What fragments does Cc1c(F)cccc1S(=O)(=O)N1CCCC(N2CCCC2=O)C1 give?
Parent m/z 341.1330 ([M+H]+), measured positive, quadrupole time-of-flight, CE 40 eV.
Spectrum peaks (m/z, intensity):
mz,intensity,formula
68.050,7,C4H6N+
82.065,13,C5H8N+
83.073,26,C5H9N+
86.060,6,C4H8NO+
109.045,100,C7H6F+
173.007,43,C7H6FO2S+
202.034,14,C8H9FNO2S+
256.080,15,C12H15FNO2S+
